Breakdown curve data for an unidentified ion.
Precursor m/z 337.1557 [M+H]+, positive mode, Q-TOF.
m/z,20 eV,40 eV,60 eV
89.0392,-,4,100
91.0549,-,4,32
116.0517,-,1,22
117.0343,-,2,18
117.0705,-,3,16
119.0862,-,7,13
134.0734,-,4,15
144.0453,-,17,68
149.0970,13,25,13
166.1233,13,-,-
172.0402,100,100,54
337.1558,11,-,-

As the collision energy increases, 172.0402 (C10H6NO2+) gives way to 89.0392 (C7H5+) as the dominant ion.
1. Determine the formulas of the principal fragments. 172.0402 C10H6NO2+, 166.1233 C10H16NO+, 149.0970 C10H13O+, 144.0453 C9H6NO+, 134.0734 C9H10O+, 119.0862 C9H11+, 117.0705 C9H9+, 117.0343 C8H5O+
2. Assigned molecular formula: C20H20N2O3
3. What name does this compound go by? N-[2-(3-methoxy-4-methylphenyl)ethyl]-1-oxo-1,2-dihydroisoquinoline-4-carboxamide
4. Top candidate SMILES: COc1cc(CCNC(=O)c2c[nH]c(=O)c3ccccc23)ccc1C
